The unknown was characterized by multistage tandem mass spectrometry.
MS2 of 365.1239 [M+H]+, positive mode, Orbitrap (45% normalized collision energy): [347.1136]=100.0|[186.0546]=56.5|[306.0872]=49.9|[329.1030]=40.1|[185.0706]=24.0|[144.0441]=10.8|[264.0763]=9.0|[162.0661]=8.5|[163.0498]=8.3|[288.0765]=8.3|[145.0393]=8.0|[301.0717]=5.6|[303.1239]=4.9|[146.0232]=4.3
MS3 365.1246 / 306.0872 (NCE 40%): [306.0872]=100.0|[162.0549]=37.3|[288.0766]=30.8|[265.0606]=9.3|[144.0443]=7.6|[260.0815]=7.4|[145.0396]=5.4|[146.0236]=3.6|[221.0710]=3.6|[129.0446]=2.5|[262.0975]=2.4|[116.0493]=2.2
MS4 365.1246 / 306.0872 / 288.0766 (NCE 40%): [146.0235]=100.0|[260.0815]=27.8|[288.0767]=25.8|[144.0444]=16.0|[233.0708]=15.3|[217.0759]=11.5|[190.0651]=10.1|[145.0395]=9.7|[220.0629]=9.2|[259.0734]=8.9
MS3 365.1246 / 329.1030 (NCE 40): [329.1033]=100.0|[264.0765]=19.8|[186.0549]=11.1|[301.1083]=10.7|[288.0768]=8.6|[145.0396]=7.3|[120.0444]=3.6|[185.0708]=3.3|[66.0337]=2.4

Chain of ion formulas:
C19H17N4O4+, minus H4O2 gives C19H13N4O2+
Q: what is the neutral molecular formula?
C19H16N4O4
Structure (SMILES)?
Cc1cc(Nc2ccccc2C(=O)O)nc(Nc2ccc(C(=O)O)cc2)n1
What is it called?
Bisanilinopyrimidine, 3k
